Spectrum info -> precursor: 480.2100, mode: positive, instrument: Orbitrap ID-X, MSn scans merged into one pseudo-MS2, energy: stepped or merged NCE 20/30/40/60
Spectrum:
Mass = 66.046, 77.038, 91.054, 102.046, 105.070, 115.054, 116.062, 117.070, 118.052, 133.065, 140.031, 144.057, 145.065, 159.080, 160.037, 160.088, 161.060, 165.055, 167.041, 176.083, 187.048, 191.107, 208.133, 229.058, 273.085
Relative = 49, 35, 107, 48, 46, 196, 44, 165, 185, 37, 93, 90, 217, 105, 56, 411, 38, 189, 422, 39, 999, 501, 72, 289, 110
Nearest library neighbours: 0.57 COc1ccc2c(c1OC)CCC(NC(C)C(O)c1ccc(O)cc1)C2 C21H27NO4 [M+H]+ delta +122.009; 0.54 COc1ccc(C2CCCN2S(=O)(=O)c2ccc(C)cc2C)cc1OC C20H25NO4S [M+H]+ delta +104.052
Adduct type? [M+H]+
Exact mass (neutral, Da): 479.2032
Formula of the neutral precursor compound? C24H28F3N3O4
Which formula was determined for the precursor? C24H29F3N3O4+
SMILES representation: c1(N2CCOCC2)ccc(C(F)(F)F)cc1NC(=O)N1CCCC1c1ccc(OC)c(OC)c1
